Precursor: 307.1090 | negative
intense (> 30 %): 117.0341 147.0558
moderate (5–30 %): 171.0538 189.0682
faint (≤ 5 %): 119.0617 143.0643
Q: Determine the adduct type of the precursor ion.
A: [M-H]-
Q: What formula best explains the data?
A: C18H16N2O3
Q: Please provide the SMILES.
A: CC(=O)Nc1ccc(NC(=O)c2cc3ccccc3o2)cc1C
Q: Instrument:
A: Bruker timsTOF Pro 2
Q: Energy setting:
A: 40 eV
Q: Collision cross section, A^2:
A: 182.0
